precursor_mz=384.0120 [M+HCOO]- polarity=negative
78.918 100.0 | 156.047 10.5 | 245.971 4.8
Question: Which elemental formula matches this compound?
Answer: C12H11BrFN5O
Question: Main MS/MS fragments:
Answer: 78.918 Br-
Question: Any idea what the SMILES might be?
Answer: c1c(Br)cc(F)c2c1CCN(C(=O)Cn1cnnn1)C2
Question: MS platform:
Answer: Bruker timsTOF Pro 2
Question: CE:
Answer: 60 eV
Question: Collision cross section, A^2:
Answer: 177.3
